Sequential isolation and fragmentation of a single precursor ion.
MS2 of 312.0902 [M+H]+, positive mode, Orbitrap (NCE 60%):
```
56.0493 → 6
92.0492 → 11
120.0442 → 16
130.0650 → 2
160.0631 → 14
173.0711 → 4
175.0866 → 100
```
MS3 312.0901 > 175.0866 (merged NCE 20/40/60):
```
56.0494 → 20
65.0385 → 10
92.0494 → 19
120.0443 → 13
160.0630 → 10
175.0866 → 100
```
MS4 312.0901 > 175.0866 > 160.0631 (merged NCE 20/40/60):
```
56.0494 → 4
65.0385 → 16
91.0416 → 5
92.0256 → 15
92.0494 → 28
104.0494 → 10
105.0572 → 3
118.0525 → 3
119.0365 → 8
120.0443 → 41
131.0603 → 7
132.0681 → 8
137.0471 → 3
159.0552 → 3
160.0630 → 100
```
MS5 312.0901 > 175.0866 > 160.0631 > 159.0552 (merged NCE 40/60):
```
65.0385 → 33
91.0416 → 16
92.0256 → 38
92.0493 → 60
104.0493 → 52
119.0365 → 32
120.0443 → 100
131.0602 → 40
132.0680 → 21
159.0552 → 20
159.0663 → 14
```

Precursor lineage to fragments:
C17H15ClN3O+ -(C7H4ClN)-> C10H11N2O+ -(CH3)-> C9H8N2O+ -(H)-> C9H7N2O+
{"formula": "C17H14ClN3O", "smiles": "CCc1nc2ccccc2c(=O)n1N=Cc1ccc(Cl)cc1"}
